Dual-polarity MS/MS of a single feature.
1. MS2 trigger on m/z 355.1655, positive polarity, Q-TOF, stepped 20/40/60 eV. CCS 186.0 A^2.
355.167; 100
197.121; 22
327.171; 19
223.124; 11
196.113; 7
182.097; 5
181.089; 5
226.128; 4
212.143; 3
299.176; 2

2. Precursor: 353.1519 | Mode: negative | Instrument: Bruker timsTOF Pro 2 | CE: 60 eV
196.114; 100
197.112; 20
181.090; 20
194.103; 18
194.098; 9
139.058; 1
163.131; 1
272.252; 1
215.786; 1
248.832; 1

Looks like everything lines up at 354.1582 from 355.1655 as [M+H]+, 354.1592 from 353.1519 as [M-H]- neutral.
Q: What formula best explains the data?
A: C20H22N2O4
Q: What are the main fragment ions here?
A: from the [M-H]- precursor, 196.114 C14H14N-, 194.098 C14H12N-, 181.090 C13H11N-
Q: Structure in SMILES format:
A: C1CC1c1cc(C(=O)N2CCOC(C(=O)O)C2)c2cc(C)cc(C)c2n1
Q: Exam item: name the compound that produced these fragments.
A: 4-(2-cyclopropyl-6,8-dimethylquinoline-4-carbonyl)morpholine-2-carboxylic acid
